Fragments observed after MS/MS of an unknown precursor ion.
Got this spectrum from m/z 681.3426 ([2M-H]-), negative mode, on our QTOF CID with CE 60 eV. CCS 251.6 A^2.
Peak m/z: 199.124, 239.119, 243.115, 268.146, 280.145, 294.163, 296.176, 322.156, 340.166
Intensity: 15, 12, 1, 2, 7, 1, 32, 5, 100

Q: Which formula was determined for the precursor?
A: C38H45N6O6-
Q: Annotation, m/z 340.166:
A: C19H22N3O3-
Q: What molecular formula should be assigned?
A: C19H23N3O3
Q: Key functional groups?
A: carboxylic acid; amide; benzene ring; pyrazole
Q: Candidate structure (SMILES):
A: Cc1nn(-c2ccc(C(=O)NC3CC3C)cc2)c(C)c1CCC(=O)O
